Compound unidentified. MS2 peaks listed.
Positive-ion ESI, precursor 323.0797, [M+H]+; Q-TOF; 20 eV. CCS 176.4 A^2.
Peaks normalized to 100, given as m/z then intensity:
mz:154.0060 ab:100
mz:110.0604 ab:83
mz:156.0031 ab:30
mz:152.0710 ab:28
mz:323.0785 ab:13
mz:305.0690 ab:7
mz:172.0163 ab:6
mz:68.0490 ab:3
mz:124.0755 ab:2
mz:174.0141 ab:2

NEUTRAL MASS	322.0720
PRECURSOR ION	C15H16ClN2O4+
FORMULA	C15H15ClN2O4
GROUPS	carboxylic acid; amide; benzene ring; aryl chloride
SMILES	Cc1noc(C)c1CCC(=O)Nc1cc(Cl)ccc1C(=O)O
